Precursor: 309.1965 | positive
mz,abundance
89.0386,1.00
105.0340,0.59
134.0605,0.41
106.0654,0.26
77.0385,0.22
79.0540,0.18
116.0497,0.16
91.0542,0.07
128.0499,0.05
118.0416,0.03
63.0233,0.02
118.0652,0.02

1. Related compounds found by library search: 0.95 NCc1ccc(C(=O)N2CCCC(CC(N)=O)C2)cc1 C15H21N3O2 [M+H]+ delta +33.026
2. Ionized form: [M+H]+
3. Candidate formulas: C20H24N2O (+1.2 ppm), C10H22F2N8O (+2.5 ppm), C19H29ClO (-4.8 ppm), C13H21FN8 (+6.2 ppm), C16H30ClFO2 (-8.5 ppm); 17 CHNOPSFCl formulas within 10 ppm
4. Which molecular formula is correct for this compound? C20H24N2O
5. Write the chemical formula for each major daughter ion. 134.0605 C8H8NO+, 106.0654 C7H8N+, 105.0340 C7H5O+, 89.0386 C7H5+, 77.0385 C6H5+
6. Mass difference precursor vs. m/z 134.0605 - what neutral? C12H17N
7. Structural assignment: c1(CN)ccc(C(=O)N2CCc3cc(C(C)(C)C)ccc32)cc1
8. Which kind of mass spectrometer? Bruker timsTOF Pro 2
9. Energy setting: 60 eV
10. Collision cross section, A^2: 184.6
